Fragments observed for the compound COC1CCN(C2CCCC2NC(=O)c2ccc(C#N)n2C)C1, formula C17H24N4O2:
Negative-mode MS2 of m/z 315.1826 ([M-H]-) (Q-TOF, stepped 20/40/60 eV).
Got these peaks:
BIG PEAKS [30-100%]: m/z 89.0144 [C5HN2-], 105.0465 [C6H5N2-], 315.1835 [C17H23N4O2-]
MID-SIZE PEAKS [5-30%]: m/z 90.0229 [C5H2N2-]
SMALL PEAKS [0-5%]: m/z 103.0321 [C6H3N2-]
Collision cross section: 181.1
